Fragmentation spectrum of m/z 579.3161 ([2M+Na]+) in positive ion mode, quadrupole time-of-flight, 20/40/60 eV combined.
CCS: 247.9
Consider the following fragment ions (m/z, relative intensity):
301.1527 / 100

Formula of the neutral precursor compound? C15H22N2O3. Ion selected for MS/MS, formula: C30H44N4NaO6+. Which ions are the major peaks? 301.1527 C15H22N2NaO3+.
